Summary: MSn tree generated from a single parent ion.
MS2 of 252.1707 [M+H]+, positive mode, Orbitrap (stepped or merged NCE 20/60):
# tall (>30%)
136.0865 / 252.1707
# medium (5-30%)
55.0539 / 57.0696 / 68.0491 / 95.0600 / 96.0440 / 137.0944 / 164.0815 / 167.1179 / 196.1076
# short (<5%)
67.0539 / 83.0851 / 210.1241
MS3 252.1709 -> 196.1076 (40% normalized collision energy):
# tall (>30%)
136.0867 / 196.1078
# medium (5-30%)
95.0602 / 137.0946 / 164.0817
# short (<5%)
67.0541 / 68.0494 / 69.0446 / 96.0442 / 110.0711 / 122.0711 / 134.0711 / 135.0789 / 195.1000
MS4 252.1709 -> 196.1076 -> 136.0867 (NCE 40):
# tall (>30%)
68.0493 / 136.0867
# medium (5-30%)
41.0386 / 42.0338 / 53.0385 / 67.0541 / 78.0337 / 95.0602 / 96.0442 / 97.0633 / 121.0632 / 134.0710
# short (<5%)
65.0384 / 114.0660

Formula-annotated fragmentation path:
C13H22N3O2+ -(C4H8)-> C9H14N3O2+ -(C2H4O2)-> C7H10N3+
Q: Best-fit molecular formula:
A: C13H21N3O2
Q: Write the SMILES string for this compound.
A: COC(=O)C1CCc2nnc(CC(C)(C)C)n2C1
